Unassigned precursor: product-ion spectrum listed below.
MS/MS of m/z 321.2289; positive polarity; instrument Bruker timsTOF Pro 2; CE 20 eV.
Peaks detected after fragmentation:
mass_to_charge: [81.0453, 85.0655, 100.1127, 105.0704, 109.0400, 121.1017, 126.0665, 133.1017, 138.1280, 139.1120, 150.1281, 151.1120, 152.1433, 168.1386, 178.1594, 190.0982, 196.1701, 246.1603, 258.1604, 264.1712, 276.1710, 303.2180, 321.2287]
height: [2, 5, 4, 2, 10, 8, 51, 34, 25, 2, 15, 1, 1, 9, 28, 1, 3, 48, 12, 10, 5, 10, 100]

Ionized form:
[M+H]+
What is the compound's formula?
C17H28N4O2
Assigned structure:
CCN1CC2(CC(O)C(NC(=O)Cc3ccn[nH]3)C2)C1C(C)C
